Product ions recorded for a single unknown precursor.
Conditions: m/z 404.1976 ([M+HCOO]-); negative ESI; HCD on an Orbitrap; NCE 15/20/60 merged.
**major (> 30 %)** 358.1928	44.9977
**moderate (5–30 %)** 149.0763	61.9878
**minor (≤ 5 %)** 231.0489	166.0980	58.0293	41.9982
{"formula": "C20H26FN3O2", "smiles": "c1(CC2(CO)CCN(C(=O)CCc3c(C)n[nH]c3C)C2)ccc(F)cc1"}
